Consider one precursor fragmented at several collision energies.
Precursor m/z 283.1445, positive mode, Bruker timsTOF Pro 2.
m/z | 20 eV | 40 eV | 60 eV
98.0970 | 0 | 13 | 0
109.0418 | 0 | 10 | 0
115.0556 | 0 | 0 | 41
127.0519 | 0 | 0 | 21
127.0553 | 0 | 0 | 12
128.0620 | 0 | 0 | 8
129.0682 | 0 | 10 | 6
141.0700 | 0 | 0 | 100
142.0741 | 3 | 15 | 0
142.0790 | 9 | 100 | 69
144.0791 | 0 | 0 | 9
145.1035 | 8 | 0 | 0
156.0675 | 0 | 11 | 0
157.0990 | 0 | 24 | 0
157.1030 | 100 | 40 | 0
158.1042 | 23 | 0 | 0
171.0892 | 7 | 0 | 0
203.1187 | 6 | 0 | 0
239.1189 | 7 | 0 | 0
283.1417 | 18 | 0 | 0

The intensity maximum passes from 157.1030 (C12H13+) at low energy to 141.0700 (C11H9+) at high energy.
Adduct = [M+H-H2O]+
Formula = C17H20N2O3
Smiles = Cc1ccc(C2OCCCC2NC(=O)c2cc(C)on2)cc1
